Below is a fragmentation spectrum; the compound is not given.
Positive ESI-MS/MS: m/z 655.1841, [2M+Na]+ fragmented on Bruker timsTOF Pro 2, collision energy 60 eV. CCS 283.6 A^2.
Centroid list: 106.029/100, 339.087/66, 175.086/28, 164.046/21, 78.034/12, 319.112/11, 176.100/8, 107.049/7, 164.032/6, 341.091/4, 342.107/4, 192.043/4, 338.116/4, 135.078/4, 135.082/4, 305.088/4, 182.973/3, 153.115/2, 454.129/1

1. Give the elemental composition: C15H13FN4O3
2. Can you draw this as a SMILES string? Cc1ccc(NC(=O)Cn2c(=O)c(C#N)cn(C)c2=O)c(F)c1
3. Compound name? 2-(5-cyano-3-methyl-2,6-dioxo-1,2,3,6-tetrahydropyrimidin-1-yl)-N-(2-fluoro-4-methylphenyl)acetamide
